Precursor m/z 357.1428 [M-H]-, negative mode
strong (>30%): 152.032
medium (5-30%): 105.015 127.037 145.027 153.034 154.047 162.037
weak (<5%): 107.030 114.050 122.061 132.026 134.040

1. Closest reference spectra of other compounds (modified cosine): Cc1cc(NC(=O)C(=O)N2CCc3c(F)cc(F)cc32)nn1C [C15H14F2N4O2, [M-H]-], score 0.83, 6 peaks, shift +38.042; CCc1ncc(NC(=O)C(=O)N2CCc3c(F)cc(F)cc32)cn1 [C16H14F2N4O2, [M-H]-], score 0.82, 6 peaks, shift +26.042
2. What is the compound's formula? C17H21F3N2O3
3. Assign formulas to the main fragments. 162.037 C9H5FNO-, 154.047 C8H6F2N-, 152.032 C8H4F2N-, 145.027 C7H4F3-, 127.037 C7H5F2-, 107.030 C7H4F-, 105.015 C7H2F-
4. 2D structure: O=C(CN1CCCCC(OC)C1=O)NCCc1ccc(F)c(F)c1F
5. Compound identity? 2-(3-methoxy-2-oxoazepan-1-yl)-N-[2-(2,3,4-trifluorophenyl)ethyl]acetamide
6. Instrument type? Bruker timsTOF Pro 2
7. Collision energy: 60 eV
8. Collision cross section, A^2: 181.4
